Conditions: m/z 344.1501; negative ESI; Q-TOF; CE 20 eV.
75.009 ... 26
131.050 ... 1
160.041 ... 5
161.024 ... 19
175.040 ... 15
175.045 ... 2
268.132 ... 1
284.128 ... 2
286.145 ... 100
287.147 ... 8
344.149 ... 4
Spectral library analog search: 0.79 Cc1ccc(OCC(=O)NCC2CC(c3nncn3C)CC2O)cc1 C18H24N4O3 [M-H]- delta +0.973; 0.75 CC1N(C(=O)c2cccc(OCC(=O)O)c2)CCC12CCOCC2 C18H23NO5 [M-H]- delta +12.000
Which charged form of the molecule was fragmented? [M-H]-
Empirical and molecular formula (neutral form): C19H23NO5
Determine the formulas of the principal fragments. 286.145 C17H20NO3-; 175.040 C10H7O3-; 161.024 C9H5O3-
Annotated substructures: amide, alcohol, benzene ring
Compound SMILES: O=C(COc1ccc2ccc(=O)oc2c1)NCCCC1CCCC1O
